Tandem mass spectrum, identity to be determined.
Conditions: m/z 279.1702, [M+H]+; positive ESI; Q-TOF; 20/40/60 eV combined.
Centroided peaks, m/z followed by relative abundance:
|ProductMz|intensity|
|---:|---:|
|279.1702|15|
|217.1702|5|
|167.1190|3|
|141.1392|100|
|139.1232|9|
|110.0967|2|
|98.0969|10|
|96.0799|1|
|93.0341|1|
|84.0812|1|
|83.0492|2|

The [M+H]+ assignment implies a neutral mass of 279.1702 - 1.0073 = 278.1629 Da.
The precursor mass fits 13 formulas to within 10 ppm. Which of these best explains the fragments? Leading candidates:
C15H22N2O3 -0.4 ppm, 99%
C11H18N8O +9.2 ppm, 96%
C13H19FN6 -9.3 ppm, 95%
The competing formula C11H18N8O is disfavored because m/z 217.1702, explained by C15H22N2O3 as C14H21N2+, is not a subformula ion of it.
Highest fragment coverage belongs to C15H22N2O3, which deviates by -0.4 ppm and has RDBE 6.
Product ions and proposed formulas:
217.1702 C14H21N2+, loss of CH2O3
167.1190 C9H15N2O+, loss of C6H8O2
141.1392 C8H17N2+, loss of C7H6O3
139.1232 C8H15N2+, loss of C7H8O3
98.0969 C6H12N+, loss of C9H11NO3
Proposed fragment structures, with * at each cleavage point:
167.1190 *C(=O)N1CCN2CCCCC2C1
141.1392 *N1CCN2CCCCC2C1
139.1232 *N1CCN2CCCCC2C1
Verdict: 1-{octahydro-1H-pyrido[1,2-a]pyrazine-2-carbonyl}cyclopent-3-ene-1-carboxylic acid, formula C15H22N2O3, SMILES C1C=CCC1(C(=O)O)C(=O)N1CCN2CCCCC2C1.
Chiral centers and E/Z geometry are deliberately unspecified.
